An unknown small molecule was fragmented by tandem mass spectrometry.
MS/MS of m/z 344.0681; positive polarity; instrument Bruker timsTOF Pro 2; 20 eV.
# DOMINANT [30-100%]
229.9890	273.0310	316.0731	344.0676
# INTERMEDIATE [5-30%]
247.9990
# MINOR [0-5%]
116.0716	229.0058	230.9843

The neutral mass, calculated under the [M+H]+ assumption, is 344.0681 - 1.0073 = 343.0608 Da.
formula_candidates=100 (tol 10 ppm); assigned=C14H12F3N3O2S; error=+1.7 ppm; rdbe=9
Breaking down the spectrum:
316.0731 C13H13F3N3OS+, loss of carbon monoxide (CO)
273.0310 C11H8F3N2OS+, loss of C3H5NO
229.9890 C9H3F3NOS+, loss of C5H10N2O
So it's CC1C(=O)NCCN1C(=O)c1cccc2sc(C(F)(F)F)nc12, which fits C14H12F3N3O2S.
